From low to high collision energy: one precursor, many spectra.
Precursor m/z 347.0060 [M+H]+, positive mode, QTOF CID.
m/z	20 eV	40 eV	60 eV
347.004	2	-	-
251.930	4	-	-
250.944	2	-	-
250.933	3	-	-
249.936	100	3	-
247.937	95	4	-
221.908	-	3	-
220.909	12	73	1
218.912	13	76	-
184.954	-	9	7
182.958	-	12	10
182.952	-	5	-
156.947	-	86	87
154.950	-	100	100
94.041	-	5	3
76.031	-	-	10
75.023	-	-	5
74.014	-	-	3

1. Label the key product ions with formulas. 247.937 C7H7BrNO2S+, 218.912 C6H4BrO2S+, 154.950 C6H4Br+, 76.031 C6H4+
2. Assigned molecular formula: C12H15BrN2O3S
3. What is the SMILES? O=C(CCNS(=O)(=O)c1ccccc1Br)NC1CC1
4. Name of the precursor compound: 3-(2-bromobenzenesulfonamido)-N-cyclopropylpropanamide
